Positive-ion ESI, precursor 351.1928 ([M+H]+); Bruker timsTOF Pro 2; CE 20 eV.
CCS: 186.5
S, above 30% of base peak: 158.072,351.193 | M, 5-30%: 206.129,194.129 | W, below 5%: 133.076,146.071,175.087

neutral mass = 350.1855
precursor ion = C19H23N6O+
fragments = 206.129 C11H16N3O+, 194.129 C10H16N3O+, 158.072 C9H8N3+
formula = C19H22N6O
rdbe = 12
groups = lactam, pyridine, pyrazole
smiles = CN1C(=O)CCC(CNc2ccnc3ccncc23)C1c1cnn(C)c1
name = (5R,6S)-1-methyl-6-(1-methyl-1H-pyrazol-4-yl)-5-{[(1,6-naphthyridin-4-yl)amino]methyl}piperidin-2-one
